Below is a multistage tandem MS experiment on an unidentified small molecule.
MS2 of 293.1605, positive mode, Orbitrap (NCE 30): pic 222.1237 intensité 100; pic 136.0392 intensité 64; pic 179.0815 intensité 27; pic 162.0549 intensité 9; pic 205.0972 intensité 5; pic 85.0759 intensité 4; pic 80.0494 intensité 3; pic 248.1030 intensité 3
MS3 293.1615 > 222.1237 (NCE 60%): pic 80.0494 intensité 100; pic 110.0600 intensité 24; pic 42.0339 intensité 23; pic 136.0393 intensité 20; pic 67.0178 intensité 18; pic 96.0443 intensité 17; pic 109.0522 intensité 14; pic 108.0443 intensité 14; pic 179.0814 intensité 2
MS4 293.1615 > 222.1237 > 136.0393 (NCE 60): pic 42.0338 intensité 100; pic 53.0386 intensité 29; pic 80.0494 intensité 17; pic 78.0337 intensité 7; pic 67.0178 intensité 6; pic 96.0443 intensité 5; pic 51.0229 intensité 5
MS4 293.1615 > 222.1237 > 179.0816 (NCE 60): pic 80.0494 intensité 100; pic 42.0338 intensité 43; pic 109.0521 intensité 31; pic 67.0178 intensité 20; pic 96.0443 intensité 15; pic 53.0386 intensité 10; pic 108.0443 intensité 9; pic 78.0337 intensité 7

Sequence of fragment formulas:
C14H21N4O3+ -(C3H5NO)-> C11H16N3O2+ -(C4H10N2)-> C7H6NO2+
C14H21N4O3+ -(C3H5NO)-> C11H16N3O2+ -(C2H5N)-> C9H11N2O2+
Q: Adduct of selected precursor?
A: [M+H]+
Q: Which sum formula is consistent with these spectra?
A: C14H20N4O3
Q: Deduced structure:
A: CCNC(=O)N1CCN(C(=O)c2ccn(C)c(=O)c2)CC1
